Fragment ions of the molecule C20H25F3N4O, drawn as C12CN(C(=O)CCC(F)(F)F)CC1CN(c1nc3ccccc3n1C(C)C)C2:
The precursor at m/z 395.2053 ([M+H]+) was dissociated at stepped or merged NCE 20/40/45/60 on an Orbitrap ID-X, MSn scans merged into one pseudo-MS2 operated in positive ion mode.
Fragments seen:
- dominant: 229.1449 [C13H17N4+] / 353.1581 [C17H20F3N4O+]
- intermediate: 77.0197 [C3H3F2+] / 97.0447 / 119.0603 [C7H7N2+] / 125.0209 [C4H4F3O+] / 146.0712 [C8H8N3+] / 186.1026 [C11H12N3+] / 286.0910 / 395.2054 [C20H26F3N4O+]
- minor: 42.0339 [C2H4N+] / 65.0385 [C5H5+] / 96.0807 [C6H10N+] / 133.0634 [C7H7N3+] / 134.0713 / 207.0121
